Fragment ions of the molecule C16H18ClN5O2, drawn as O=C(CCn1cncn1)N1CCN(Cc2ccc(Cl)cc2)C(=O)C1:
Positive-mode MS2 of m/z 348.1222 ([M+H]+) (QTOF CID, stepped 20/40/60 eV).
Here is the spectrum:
89.0395; 3
99.0000; 2
124.0513; 7
125.0159; 100
223.0643; 6
279.0902; 39
348.1226; 39
CCS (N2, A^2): 169.2
